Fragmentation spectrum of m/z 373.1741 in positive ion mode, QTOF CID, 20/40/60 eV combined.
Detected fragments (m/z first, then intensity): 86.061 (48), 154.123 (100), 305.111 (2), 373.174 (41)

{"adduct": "[M+H]+", "formula": "C18H23F3N2O3", "precursor_ion": "C18H24F3N2O3+", "smiles": "O=C(Nc1cccc(OCC(F)(F)F)c1)C1COCCN1C1CCCC1"}
